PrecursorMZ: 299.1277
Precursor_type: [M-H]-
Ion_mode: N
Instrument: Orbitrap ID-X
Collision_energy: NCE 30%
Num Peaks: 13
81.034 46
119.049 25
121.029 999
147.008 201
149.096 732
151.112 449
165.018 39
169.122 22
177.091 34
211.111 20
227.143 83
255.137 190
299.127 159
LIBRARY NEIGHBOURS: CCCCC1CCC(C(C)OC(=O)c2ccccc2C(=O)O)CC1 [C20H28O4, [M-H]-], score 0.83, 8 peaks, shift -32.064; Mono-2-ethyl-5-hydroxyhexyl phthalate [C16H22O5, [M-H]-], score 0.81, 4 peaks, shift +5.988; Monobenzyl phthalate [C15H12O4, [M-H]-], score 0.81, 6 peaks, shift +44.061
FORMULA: C18H20O4
FRAGMENTS: 151.112 C10H15O-; 149.096 C10H13O-; 121.029 C7H5O2-
SMILES: O=C(O)c1ccccc1C(=O)OC1CC2CC1C1CCCC21
